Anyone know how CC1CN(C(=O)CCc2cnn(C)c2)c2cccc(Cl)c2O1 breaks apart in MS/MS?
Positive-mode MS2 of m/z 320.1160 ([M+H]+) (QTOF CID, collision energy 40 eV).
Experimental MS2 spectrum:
Mass | Int. | annotation
184.0533 | 26 | C9H11ClNO+
149.0844 | 31 | 
148.0766 | 4 | C9H10NO+
137.0720 | 4 | 
120.0456 | 5 | C7H6NO+
109.0770 | 4 | C6H9N2+
95.0614 | 100 | C5H7N2+
